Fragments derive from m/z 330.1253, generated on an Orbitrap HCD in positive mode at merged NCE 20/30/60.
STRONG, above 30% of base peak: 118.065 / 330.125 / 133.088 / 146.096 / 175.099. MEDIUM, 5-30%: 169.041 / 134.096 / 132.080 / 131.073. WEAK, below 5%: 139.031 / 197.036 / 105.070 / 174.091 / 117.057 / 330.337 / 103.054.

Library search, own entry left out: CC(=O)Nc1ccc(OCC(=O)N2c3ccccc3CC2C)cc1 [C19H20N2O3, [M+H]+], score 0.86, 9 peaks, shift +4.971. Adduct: [M+H]+. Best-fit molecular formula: C19H20ClNO2. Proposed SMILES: Cc1cc(OCC(=O)N2c3ccccc3CC2C)cc(C)c1Cl.
